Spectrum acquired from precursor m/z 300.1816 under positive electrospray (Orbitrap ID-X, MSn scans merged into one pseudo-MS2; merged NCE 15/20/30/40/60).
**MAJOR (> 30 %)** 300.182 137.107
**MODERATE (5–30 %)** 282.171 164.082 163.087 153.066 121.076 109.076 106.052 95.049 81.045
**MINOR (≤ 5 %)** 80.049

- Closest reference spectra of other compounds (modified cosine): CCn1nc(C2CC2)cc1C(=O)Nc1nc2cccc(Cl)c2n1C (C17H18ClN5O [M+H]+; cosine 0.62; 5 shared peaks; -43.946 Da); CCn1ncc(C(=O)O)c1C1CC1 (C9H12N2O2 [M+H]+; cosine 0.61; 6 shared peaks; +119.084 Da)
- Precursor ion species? [M+H]+
- Formula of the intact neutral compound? C16H21N5O
- Write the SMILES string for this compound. CCCc1nccnc1NC(=O)c1cc(C2CC2)nn1CC
